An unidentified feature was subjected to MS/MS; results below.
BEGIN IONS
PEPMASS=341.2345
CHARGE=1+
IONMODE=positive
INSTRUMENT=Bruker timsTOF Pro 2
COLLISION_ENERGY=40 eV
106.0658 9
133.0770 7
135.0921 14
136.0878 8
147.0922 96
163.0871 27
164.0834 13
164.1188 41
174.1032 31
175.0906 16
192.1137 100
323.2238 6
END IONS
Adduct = [M+H]+
Neutral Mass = 340.2263
Fragments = 192.1137 C10H14N3O+, 174.1032 C10H12N3+, 164.1188 C9H14N3+, 163.0871 C9H11N2O+, 147.0922 C9H11N2+
Formula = C20H28N4O
Smiles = CCc1ccc(NC(=O)c2cn(C)nc2C2CCCNC2)cc1CC
